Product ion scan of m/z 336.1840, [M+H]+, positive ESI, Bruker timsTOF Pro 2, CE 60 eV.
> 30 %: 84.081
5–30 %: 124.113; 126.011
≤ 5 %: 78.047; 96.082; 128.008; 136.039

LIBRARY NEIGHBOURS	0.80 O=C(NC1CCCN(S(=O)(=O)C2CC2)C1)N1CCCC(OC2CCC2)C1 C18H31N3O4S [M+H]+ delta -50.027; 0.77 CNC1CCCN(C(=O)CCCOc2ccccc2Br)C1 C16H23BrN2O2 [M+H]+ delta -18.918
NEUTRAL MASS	335.1764
CANDIDATE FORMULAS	C18H26ClN3O (+0.8 ppm), C8H24ClF2N9O (+2.0 ppm), C21H22FN3 (-9.1 ppm); 27 CHNOPSFCl formulas within 10 ppm
FORMULA	C18H26ClN3O
FRAGMENTS	126.011 C6H5ClN+, 124.113 C8H14N+, 96.082 C6H10N+, 84.081 C5H10N+, 78.047 C6H6+
SMILES	O=C(CCN1CCC(CN2CCCC2)C1)Nc1ccc(Cl)cc1
